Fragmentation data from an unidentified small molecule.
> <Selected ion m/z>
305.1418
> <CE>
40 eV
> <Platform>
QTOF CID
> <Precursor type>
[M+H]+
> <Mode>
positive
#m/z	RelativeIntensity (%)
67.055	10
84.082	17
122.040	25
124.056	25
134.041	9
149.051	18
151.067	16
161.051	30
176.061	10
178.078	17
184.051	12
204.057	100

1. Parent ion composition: C15H18FN4O2+
2. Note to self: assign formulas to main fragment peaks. 204.057 C10H7FN3O+, 161.051 C9H6FN2+, 84.082 C5H10N+
3. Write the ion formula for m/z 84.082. C5H10N+
4. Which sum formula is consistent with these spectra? C15H17FN4O2
5. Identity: 1-[1-(2-fluorophenyl)-1H-pyrazol-4-yl]-3-[(3-hydroxycyclobutyl)methyl]urea
6. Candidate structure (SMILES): O=C(NCC1CC(O)C1)Nc1cnn(-c2ccccc2F)c1
